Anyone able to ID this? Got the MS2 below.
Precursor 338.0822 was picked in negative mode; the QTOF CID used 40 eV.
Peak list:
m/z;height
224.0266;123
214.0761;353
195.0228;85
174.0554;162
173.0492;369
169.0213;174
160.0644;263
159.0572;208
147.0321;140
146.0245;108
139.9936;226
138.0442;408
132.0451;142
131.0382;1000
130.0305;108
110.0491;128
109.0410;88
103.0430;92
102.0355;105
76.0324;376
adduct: [M-H]-
formula: C14H17N3O5S
smiles: CON(C)S(=O)(=O)c1cccc(C(=O)Nc2c(C)noc2C)c1
name: N-(3,5-dimethyl-1,2-oxazol-4-yl)-3-[methoxy(methyl)sulfamoyl]benzamide
